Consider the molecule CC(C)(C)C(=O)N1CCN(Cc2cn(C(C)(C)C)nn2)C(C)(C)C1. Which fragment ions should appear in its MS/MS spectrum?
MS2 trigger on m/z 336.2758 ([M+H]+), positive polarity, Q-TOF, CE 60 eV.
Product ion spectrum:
strong (>30%): 182.1546 128.1081 126.0919
medium (5-30%): 167.1309 152.1077 124.0760 98.0973 96.0815 94.0659 82.0656 82.0401 81.0701 80.0495 79.0543
weak (<5%): 108.0814 72.0447
